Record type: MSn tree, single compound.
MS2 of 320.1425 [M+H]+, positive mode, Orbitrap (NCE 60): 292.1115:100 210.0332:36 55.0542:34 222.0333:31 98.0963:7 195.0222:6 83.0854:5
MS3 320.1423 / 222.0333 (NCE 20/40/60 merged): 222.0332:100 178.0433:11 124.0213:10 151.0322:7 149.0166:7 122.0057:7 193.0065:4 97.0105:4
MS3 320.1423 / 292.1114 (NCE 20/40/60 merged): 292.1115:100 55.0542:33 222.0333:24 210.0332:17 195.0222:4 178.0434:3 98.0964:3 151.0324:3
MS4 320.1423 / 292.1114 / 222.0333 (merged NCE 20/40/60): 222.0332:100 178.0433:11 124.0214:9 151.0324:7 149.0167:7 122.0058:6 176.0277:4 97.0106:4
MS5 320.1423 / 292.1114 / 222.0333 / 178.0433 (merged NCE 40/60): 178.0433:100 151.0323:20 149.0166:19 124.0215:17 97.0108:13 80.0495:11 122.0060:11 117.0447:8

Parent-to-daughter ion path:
C16H22N3O2S+, minus C7H14 gives C9H8N3O2S+
C16H22N3O2S+, minus C2H4 gives C14H18N3O2S+, minus C5H10 gives C9H8N3O2S+, minus CO2 gives C8H8N3S+
1. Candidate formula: C16H21N3O2S
2. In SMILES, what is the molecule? CCOC(=O)c1sc2ncnc(N3CCCC(C)C3)c2c1C
